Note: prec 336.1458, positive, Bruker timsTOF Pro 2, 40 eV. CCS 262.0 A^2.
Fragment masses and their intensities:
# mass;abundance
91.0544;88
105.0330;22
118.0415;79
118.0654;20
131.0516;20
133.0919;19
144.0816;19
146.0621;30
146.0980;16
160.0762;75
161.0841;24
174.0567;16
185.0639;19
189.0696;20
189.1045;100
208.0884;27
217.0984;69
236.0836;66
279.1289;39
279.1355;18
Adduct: [M+H]+
Neutral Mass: 335.1382
Precursor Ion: C18H18N5O2+
Fragments: 189.1045 C11H13N2O+, 118.0415 C6H4N3+, 91.0544 C7H7+
Diagnostic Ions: 105.0330 = benzoyl; 91.0544 = benzyl/tropylium
Formula: C18H17N5O2
Rdbe: 13
Groups: amide; lactam; aniline nitrogen; nitrile; benzene ring; pyridine; piperazine
Smiles: N#Cc1ccnc(NCc2ccc(C(=O)N3CCNC(=O)C3)cc2)c1
